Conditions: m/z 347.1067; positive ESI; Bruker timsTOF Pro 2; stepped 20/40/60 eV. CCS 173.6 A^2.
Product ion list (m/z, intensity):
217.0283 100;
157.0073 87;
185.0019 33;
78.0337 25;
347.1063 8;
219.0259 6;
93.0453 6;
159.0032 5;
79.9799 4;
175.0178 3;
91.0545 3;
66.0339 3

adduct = [M+H]+
neutral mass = 346.0987
candidate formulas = C17H18N2O4S (+2.0 ppm), C10H15FN8O3S (+6.5 ppm), C12H16F2N6O2S (-8.5 ppm); 94 CHNOPSFCl formulas within 10 ppm
formula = C17H18N2O4S
name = methyl 5-[(1-phenylcyclobutyl)sulfamoyl]pyridine-2-carboxylate
smiles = COC(=O)c1ccc(S(=O)(=O)NC2(c3ccccc3)CCC2)cn1
